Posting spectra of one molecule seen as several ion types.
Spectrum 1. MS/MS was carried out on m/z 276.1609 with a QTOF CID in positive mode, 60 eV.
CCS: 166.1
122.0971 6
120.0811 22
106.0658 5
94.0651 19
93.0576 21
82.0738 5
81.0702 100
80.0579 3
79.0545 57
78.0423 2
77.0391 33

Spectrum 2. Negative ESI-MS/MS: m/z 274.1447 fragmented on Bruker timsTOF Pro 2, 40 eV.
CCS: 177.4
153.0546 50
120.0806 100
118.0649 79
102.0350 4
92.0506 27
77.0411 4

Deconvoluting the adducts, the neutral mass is 275.1536 from 276.1609 as [M+H]+; 275.1520 from 274.1447 as [M-H]-.
{"formula": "C16H21NO3", "fragments": "from the [M+H]+ precursor, 120.0811 C8H10N+, 93.0576 C6H7N+, 81.0702 C6H9+, 79.0545 C6H7+, 77.0391 C6H5+", "smiles": "c1ccccc1N(CC)C(=O)C1CCC(C(=O)O)CC1"}
